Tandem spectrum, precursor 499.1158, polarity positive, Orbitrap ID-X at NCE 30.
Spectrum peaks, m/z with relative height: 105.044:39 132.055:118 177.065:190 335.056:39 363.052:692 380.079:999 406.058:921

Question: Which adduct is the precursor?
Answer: [M+H]+
Question: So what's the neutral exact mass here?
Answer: 498.1086
Question: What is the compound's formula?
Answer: C23H17F3N6O2S
Question: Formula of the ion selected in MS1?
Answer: C23H18F3N6O2S+
Question: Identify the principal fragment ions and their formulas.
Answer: 406.058 C17H11F3N5O2S+; 380.079 C16H13F3N5OS+; 363.052 C16H10F3N4OS+; 177.065 C9H9N2O2+; 105.044 C6H5N2+
Question: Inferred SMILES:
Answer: O=C(CSc1nnc(-c2ccncc2)n1-c1cccc(C(F)(F)F)c1)NC(=O)Nc1ccccc1
Question: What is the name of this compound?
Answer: N-phenyl-N'-[({5-(4-pyridinyl)-4-[3-(trifluoromethyl)phenyl]-4H-1,2,4-triazol-3-yl}sulfanyl)acetyl]urea
